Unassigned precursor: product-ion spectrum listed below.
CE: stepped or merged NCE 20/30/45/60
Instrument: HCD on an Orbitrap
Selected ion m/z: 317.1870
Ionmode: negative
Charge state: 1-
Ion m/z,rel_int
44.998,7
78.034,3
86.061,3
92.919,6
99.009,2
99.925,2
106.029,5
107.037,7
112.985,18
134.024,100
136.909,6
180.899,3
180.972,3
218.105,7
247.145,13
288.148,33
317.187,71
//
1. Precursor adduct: [M-H]-
2. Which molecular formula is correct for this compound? C18H26N2O3
3. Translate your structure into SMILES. C(=O)(Nc1ccc(OCC)cc1)C1CCN(C(=O)CCC)CC1
